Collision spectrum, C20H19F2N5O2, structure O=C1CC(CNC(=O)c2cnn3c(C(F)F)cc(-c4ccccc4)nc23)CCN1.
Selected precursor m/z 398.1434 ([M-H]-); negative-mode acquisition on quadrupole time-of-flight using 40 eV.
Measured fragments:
153.0675 13.4 = C7H9N2O2-
194.0725 46.9 = C12H8N3-
244.0695 100.0 = C13H8F2N3-
270.0473 3.1
270.0505 2.3 = C14H6F2N3O-
348.1467 28.3 = C19H18N5O2-
398.1439 59.4 = C20H18F2N5O2-
Collision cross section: 193.4
